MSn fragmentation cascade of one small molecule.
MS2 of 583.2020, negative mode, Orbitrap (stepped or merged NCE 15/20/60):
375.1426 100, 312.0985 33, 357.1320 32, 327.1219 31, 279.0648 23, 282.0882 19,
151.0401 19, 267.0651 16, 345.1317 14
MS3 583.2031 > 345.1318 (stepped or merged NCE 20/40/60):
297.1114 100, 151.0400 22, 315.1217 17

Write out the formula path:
C27H35O14- -(C8H14O8)-> C19H21O6-
Question: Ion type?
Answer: [M+HCOO]-
Question: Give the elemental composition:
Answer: C26H34O12
Question: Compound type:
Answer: Lignan glycosides
Question: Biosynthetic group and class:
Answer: Shikimates and Phenylpropanoids / Lignans / Furanoid lignans
Question: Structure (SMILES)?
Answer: COc1cc(C(O)C2COC(c3ccc(OC4OC(CO)C(O)C(O)C4O)c(OC)c3)C2CO)ccc1O
Question: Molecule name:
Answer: challenge-125
